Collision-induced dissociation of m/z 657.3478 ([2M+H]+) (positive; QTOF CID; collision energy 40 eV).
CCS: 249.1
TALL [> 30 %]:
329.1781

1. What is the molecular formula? C18H21FN4O
